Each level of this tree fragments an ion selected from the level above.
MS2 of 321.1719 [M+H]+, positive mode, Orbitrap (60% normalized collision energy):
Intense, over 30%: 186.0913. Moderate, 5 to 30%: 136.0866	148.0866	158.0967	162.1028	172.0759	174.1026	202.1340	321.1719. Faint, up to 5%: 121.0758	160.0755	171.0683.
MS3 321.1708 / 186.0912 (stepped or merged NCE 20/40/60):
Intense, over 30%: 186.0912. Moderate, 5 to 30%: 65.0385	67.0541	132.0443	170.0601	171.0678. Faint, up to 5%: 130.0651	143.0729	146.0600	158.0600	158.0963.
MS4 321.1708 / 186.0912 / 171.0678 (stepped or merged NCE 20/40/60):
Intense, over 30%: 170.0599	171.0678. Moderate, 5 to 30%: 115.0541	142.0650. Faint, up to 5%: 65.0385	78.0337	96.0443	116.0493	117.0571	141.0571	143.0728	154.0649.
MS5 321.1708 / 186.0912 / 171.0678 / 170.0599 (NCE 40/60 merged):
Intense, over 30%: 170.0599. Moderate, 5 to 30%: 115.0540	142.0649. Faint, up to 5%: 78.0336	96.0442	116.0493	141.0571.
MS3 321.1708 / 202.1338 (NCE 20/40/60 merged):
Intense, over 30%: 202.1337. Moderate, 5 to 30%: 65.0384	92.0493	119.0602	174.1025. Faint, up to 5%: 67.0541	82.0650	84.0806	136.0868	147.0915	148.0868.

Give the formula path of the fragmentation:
C19H21N4O+, minus C7H9N3 gives C12H12NO+, minus CH3 gives C11H9NO+, minus H gives C11H8NO+
C19H21N4O+, minus C7H5NO gives C12H16N3+
1. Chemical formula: C19H20N4O
2. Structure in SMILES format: c1ccc2oc(C3CCCN(c4ncnc5c4CCC5)C3)nc2c1
